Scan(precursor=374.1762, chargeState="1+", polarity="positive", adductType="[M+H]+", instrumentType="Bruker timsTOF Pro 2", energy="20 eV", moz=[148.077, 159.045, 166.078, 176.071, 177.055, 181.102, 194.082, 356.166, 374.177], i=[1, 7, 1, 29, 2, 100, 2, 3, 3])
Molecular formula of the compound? C24H23NO3. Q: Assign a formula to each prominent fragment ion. 181.102 C14H13+; 176.071 C10H10NO2+; 159.045 C10H7O2+. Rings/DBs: 14. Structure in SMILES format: O=C(CCc1ccccc1C(=O)O)NC(Cc1ccccc1)c1ccccc1.
